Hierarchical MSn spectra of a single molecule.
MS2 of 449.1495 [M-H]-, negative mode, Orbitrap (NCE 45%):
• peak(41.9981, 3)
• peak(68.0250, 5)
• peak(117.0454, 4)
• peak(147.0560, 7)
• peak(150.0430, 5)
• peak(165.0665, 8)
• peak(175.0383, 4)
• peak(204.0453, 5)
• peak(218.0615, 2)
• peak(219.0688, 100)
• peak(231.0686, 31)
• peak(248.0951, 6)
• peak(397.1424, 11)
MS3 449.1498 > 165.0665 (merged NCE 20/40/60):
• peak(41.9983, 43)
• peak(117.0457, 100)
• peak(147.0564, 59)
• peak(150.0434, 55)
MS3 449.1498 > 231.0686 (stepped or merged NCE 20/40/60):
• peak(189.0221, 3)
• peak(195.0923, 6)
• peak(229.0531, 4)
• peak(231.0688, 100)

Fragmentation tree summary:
C23H22ClN6O2- -(C10H10N4O2)-> C13H12ClN2-
formula	C23H23ClN6O2
smiles	COc1ccc(-n2nccn2)c(C(=O)N2CCCC2(C)c2nc3c(C)c(Cl)ccc3[nH]2)c1
name	Nemorexant
